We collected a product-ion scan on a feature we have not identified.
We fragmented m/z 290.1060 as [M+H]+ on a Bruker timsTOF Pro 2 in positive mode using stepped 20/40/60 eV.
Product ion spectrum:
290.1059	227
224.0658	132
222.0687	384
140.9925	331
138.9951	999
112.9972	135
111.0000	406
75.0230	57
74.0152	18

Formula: C15H16ClN3O
Smiles: O=C(c1ccccc1Cl)N1CCCC(n2ccnc2)C1
